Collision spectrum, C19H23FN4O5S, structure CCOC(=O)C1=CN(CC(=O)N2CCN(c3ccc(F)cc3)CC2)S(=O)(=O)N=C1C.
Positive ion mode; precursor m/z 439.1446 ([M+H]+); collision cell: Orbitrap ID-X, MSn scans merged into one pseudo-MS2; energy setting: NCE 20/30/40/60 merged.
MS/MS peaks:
large, above 30% of base peak: [439.145 246.103 177.082 150.071 169.061 178.090 151.050 179.098 393.103 56.049]
medium, 5-30%: [134.023 167.045 138.071 234.103 329.141 142.086 84.044 301.146 313.146 139.050]
